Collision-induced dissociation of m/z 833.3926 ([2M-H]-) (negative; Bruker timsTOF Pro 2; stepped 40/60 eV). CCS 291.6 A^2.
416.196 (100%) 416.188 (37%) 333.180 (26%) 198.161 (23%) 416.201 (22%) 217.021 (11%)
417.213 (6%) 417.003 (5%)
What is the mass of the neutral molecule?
417.1988
Write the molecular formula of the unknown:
C18H26F3N5O3
Best-matching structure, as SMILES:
CCC(C)NC(=O)CN1CCN(C(=O)Nc2ccc(OCC(F)(F)F)nc2)CC1
